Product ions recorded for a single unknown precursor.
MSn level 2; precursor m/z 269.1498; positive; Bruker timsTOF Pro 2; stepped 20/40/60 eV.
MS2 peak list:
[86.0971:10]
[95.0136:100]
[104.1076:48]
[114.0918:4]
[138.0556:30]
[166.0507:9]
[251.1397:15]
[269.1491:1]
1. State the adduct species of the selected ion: [M+H]+
2. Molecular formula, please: C13H20N2O4
3. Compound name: 2-[(furan-3-yl)formamido]-N-(2-hydroxyethyl)-N-propylpropanamide
4. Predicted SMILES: N(CCC)(CCO)C(=O)C(C)NC(=O)c1ccoc1
